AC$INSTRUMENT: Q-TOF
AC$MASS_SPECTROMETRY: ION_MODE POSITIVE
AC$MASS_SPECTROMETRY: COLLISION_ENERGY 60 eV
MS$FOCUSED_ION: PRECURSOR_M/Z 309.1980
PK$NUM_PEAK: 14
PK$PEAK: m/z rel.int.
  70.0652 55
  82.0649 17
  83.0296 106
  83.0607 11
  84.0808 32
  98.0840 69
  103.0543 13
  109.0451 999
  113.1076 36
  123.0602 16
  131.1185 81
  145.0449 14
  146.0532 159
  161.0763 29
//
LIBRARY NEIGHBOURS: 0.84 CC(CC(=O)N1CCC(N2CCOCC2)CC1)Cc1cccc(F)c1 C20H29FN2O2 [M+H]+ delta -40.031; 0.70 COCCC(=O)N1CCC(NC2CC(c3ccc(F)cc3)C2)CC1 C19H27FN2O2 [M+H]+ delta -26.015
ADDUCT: [M+H]+
FORMULA: C17H25FN2O2
FRAGMENTS: 146.0532 C10H7F+, 131.1185 C6H15N2O+, 113.1076 C6H13N2+, 109.0451 C7H6F+, 98.0840 C5H10N2+, 84.0808 C5H10N+, 70.0652 C4H8N+
DIAGNOSTIC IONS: 109.0451 = fluorobenzyl
GROUPS: amide; alcohol; tertiary amine; benzene ring; piperazine; aryl fluoride
SMILES: CC(CC(=O)N1CCN(C)CC1CO)Cc1cccc(F)c1
